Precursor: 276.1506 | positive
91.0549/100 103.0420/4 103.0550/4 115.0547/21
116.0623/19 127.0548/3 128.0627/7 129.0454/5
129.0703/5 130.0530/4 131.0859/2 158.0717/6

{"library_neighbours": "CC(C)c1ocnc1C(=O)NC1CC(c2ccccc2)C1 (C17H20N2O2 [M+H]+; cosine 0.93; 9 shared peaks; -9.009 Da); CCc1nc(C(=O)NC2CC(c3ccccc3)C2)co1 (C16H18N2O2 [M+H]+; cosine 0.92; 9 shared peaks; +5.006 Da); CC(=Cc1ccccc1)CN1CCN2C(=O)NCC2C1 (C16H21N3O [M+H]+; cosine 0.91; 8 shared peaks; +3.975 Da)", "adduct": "[M+H]+", "neutral_mass": "275.1422", "formula": "C18H17N3", "fragments": "116.0623 C9H8+, 115.0547 C9H7+, 91.0549 C7H7+", "diagnostic_ions": "91.0549 = benzyl/tropylium", "smiles": "c1ccc(C(Nc2ncnc3ccccc23)C2CC2)cc1", "instrument": "Bruker timsTOF Pro 2", "collision_energy": "60 eV"}
